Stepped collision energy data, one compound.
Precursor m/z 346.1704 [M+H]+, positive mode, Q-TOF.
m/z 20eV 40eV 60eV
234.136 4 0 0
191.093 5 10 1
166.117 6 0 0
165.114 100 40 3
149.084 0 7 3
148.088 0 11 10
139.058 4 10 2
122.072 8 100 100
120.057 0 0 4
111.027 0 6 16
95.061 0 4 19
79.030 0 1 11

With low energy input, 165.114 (C8H13N4+) is the prominent product ion; with high energy input, 122.072 (C6H8N3+) is.
Question: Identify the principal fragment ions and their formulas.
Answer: 191.093 C9H11N4O+, 165.114 C8H13N4+, 148.088 C8H10N3+, 122.072 C6H8N3+, 111.027 C6H7S+, 95.061 C5H7N2+, 79.030 C4H3N2+
Question: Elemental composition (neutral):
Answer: C17H23N5OS
Question: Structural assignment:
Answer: C1CN(c2cnccn2)CCN1C(=O)NC(C)Cc1ccc(C)s1
